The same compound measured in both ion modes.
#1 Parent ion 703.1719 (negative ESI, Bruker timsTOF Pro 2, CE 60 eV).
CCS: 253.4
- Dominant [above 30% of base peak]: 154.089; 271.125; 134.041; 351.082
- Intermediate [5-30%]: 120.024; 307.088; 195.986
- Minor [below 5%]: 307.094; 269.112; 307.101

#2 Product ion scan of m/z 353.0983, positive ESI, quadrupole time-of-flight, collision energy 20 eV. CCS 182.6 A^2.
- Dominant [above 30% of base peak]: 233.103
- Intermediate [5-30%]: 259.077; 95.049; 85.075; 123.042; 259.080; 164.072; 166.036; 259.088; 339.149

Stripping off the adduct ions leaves 352.0896 from 703.1719 as [2M-H]-, 352.0910 from 353.0983 as [M+H]+.
Q: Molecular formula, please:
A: C16H17FN2O4S
Q: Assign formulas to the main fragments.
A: from the [M+H]+ precursor, 123.042 C7H7O2+; 95.049 C6H7O+
Q: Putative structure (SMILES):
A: N#Cc1cc(F)ccc1CS(=O)(=O)N1CC2CCCC2C1C(=O)O
